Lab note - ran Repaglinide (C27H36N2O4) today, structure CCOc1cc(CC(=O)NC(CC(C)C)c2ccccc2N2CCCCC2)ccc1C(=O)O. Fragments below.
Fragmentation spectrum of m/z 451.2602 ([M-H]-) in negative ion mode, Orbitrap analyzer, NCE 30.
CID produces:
- intense [over 30%]: 107.0498 [C7H7O-], 135.0810 [C9H11O-], 379.2384 [C24H31N2O2-]
- faint [up to 5%]: 179.0706 [C10H11O3-], 407.2684 [C26H35N2O2-]
